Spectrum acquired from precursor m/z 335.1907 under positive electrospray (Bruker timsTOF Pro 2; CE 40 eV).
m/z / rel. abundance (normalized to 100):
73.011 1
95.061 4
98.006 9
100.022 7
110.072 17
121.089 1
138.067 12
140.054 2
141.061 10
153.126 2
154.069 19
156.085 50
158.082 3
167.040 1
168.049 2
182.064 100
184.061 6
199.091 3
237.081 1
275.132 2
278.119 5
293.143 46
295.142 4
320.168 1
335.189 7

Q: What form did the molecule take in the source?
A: [M+H]+
Q: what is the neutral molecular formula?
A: C17H26N4OS
Q: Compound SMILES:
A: Cc1nc(C(C)(C)C)sc1C(=O)Nc1c(C)nn(C(C)C)c1C
